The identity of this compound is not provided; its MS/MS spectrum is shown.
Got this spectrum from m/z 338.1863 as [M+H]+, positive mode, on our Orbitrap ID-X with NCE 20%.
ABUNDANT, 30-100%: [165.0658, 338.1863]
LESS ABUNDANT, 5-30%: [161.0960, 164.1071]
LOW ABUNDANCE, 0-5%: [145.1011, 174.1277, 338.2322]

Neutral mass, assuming [M+H]+: 338.1863 - 1.0073 = 337.1790 Da.
Note: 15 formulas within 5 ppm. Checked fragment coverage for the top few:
C20H23N3O2 0.0 ppm, 100%
C10H21F2N9O2 +1.2 ppm, 15%
C17H24FN3O3 -3.4 ppm, 100%
Equal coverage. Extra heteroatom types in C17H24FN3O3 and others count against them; C20H23N3O2 stands (0.0 ppm, RDBE 11).
Fragments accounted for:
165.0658 C8H9N2O2+, loss of C12H15N
145.1011 C11H13+, loss of C9H11N3O2
Proposed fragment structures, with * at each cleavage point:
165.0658 *C(=O)Nc1ccc(OC)nc1C
145.1011 *C(c1ccccc1)C1(*)CCC1
This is N-(6-methoxy-2-methylpyridin-3-yl)-1-phenyl-2-azaspiro[3.3]heptane-2-carboxamide (C20H23N3O2): COc1ccc(NC(=O)N2CC3(CCC3)C2c2ccccc2)c(C)n1
